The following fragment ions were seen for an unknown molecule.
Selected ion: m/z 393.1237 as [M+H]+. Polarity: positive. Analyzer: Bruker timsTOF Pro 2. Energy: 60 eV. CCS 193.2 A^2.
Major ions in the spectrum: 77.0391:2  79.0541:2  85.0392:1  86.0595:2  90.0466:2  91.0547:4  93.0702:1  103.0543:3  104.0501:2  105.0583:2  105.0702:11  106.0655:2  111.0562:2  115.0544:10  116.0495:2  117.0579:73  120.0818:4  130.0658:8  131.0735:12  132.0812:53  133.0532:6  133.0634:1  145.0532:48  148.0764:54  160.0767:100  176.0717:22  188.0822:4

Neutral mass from [M+H]+: 393.1237 - 1.0073 = 392.1164 Da.
Neutral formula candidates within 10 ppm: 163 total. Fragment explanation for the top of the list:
C25H16N2O3 +0.8 ppm, 100%
C18H16N8OS -0.9 ppm, 100%
C12H15F3N8O4 -1.1 ppm, 100%
C17H17F5N2O3 +1.2 ppm, 100%
C17H20N4O5S +2.5 ppm, 100%
Coverage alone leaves C17H20N4O5S and C25H16N2O3 tied. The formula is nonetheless C17H20N4O5S (+2.5 ppm, RDBE 10).
Interpreting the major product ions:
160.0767 C10H10NO+, loss of C7H11N3O4S
148.0764 C9H10NO+, loss of C8H11N3O4S
132.0812 C9H10N+, loss of C8H11N3O5S
131.0735 C9H9N+, loss of C8H12N3O5S
130.0658 C9H8N+, loss of C8H13N3O5S
117.0579 C8H7N+, loss of C9H14N3O5S
115.0544 C9H7+, loss of C8H14N4O5S
Formula C17H20N4O5S - structure Cc1nnc(C2CN(S(=O)(=O)c3ccc4c(c3)C(C)(C)C(=O)N4)CCO2)o1.
Stereochemistry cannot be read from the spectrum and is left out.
